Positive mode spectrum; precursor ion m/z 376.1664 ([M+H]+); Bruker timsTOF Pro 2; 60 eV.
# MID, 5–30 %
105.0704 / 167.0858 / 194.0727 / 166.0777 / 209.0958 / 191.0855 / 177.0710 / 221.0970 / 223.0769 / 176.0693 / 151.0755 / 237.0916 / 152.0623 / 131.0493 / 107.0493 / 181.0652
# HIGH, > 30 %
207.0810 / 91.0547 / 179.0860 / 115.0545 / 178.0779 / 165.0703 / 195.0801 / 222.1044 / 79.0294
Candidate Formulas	C11H26FN5O6S (+0.9 ppm), C22H21N3O3 (+2.2 ppm), C19H25ClF3NO (+3.9 ppm), C22H21F4N (-5.0 ppm); 86 CHNOPSFCl formulas within 10 ppm
Formula	C22H21N3O3
Fragments	207.0810 C15H11O+; 179.0860 C14H11+; 178.0779 C14H10+; 115.0545 C9H7+; 91.0547 C7H7+
Name	6,7-dimethoxy-1-phenyl-2-(pyrazine-2-carbonyl)-1,2,3,4-tetrahydroisoquinoline
Smiles	COc1cc2c(cc1OC)C(c1ccccc1)N(C(=O)c1cnccn1)CC2
